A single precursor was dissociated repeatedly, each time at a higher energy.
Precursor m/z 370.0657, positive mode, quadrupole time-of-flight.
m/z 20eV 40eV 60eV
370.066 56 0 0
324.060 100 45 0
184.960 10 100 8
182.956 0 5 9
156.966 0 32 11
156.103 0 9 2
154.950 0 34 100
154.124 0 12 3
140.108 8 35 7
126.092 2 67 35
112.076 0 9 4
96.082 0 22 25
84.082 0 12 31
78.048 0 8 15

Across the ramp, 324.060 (C15H19BrNO2+) is the base peak at the low end and 154.950 (C6H4Br+) at the high end.
Which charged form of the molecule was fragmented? [M+H]+. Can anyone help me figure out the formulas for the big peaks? 324.060 C15H19BrNO2+, 184.960 C7H6BrO+, 156.966 C6H6Br+, 154.950 C6H4Br+, 154.124 C9H16NO+, 140.108 C8H14NO+, 126.092 C7H12NO+, 96.082 C6H10N+. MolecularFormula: C16H20BrNO4. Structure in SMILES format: O=C(O)CCC1CCCN(C(=O)COc2ccc(Br)cc2)C1. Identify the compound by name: 3-{1-[2-(4-bromophenoxy)acetyl]piperidin-3-yl}propanoic acid.
